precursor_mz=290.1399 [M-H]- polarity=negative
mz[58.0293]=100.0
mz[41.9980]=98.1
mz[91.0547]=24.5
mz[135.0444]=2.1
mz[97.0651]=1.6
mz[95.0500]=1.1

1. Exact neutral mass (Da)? 291.1471
2. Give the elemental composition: C16H21NO4
3. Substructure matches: carboxylic acid; amide; benzene ring
4. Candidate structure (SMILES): O=C(CC1CCCCO1)NCCc1cccc(C(=O)O)c1
5. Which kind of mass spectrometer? Orbitrap ID-X
6. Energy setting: 60% (normalized)
